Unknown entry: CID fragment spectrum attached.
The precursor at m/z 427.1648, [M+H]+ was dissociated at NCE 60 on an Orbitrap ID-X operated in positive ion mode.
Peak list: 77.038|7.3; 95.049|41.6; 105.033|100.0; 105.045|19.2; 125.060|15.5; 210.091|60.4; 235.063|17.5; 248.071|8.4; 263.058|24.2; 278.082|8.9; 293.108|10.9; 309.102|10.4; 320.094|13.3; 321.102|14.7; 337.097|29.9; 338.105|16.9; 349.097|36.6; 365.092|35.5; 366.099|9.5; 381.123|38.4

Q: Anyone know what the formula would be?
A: C26H22N2O4
Q: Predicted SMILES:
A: CCOC(=O)c1nn(-c2cccc(OC)c2)c(-c2ccccc2)c1C(=O)c1ccccc1
